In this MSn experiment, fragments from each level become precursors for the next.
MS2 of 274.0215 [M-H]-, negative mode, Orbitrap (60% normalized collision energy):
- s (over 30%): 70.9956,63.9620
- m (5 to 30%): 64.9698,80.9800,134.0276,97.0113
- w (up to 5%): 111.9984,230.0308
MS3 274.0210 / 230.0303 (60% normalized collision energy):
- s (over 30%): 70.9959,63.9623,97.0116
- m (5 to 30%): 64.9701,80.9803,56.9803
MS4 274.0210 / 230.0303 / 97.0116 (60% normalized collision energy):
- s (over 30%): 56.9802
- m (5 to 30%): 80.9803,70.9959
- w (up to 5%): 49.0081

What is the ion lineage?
C10H12NO4S2-, minus CO2 gives C9H12NO2S2-, minus C4H7NO2S gives C5H5S-
formula: C10H13NO4S2
smiles: C(=O)(O)c1sc(S(=O)(=O)N2CCCC2)cc1C
